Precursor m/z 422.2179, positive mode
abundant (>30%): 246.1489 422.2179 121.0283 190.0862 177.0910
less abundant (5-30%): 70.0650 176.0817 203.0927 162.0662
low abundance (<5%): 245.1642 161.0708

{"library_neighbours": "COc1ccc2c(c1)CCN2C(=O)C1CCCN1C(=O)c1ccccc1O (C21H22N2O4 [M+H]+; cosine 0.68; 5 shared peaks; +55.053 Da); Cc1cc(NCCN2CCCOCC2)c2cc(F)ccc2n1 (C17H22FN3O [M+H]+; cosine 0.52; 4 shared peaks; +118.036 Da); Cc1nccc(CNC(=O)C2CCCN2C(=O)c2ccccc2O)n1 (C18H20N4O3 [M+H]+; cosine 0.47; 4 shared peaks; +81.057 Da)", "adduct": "[M+H]+", "formula": "C23H27N5O3", "precursor_ion": "C23H28N5O3+", "fragments": "246.1489 C15H20NO2+; 190.0862 C11H12NO2+; 121.0283 C7H5O2+", "name": "2-[4-(4-BUTOXYBENZOYL)PIPERAZIN-1-YL]-4-METHYL-3H,4H-PYRIDO[3,4-B]PYRAZIN-3-ONE", "smiles": "CCCCOc1ccc(C(=O)N2CCN(c3nc4ccncc4n(C)c3=O)CC2)cc1", "instrument": "Orbitrap ID-X", "collision_energy": "NCE 45%"}
